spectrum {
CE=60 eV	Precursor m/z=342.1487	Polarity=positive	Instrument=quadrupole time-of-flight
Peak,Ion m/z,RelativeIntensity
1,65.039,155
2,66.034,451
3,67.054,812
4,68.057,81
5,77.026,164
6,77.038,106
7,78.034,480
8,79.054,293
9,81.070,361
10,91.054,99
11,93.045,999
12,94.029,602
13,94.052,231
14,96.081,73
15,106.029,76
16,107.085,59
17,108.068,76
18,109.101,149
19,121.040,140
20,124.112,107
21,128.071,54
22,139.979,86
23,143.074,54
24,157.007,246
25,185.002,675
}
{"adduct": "[M+H]+", "precursor_ion": "C15H24N3O4S+", "formula": "C15H23N3O4S", "rdbe": "6", "groups": "amide, methoxy, sulfonamide, pyridine, pyrrolidine", "name": "4-[2-(methoxymethyl)-2-propylpyrrolidine-1-carbonyl]pyridine-2-sulfonamide", "smiles": "CCCC1(COC)CCCN1C(=O)c1ccnc(S(N)(=O)=O)c1"}
